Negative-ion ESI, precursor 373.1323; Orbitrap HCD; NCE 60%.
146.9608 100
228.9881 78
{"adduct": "[M+Cl]-", "candidate_formulas": "C12H23F5N2O3 (0.0 ppm), C18H24F2N2S (+0.2 ppm), C20H22N2O3 (-0.4 ppm), C10H20F2N8O3 (+0.8 ppm), C15H22F4N2O2 (+3.4 ppm); 21 CHNOPSFCl formulas within 5 ppm", "formula": "C20H22N2O3", "groups": "amide, methoxy, benzene ring", "smiles": "COc1cc(C)cc(CNC(=O)C2Cc3ccccc3N2C(C)=O)c1"}
